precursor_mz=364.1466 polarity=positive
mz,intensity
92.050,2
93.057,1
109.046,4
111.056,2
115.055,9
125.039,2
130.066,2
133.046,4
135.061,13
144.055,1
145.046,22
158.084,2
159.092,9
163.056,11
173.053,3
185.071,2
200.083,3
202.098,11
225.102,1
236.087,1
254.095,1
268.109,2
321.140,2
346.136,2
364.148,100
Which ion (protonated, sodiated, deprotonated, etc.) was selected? [M+H]+
Exact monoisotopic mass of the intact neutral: 363.1383
Identify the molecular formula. C21H18FN3O2
Fragment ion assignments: 163.056 C10H8FO+, 159.092 C10H11N2+, 145.046 C10H6F+, 135.061 C9H8F+, 133.046 C9H6F+, 109.046 C7H6F+
Rings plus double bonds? 14
Proposed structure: Cc1ccnc(Oc2ccc(NC(=O)C3CC3c3ccc(F)cc3)cc2)n1
Which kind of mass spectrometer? Bruker timsTOF Pro 2
Collision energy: stepped 20/40/60 eV
CCS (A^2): 204.8
